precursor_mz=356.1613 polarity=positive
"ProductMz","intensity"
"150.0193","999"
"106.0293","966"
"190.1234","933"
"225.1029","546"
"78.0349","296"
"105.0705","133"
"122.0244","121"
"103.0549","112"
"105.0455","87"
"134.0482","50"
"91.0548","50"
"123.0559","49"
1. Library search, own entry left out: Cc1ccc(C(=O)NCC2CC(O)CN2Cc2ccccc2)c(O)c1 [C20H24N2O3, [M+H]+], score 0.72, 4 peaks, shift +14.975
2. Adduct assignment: [M+H]+
3. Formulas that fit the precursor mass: C19H21N3O4 (+2.3 ppm), C17H26FN3S2 (-3.4 ppm), C16H25ClF3NO2 (+4.0 ppm), C14H27F2N3OS2 (-6.6 ppm); 58 CHNOPSFCl formulas within 10 ppm
4. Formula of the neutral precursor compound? C19H21N3O4
5. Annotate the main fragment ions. 190.1234 C12H16NO+; 150.0193 C7H4NO3+; 106.0293 C6H4NO+
6. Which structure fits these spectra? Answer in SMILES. O=C(NC(CN1CCOCC1)c1ccccc1)c1ccc(C(=O)O)nc1
7. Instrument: Bruker timsTOF Pro 2
8. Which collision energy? 40 eV
9. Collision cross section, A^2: 191.8
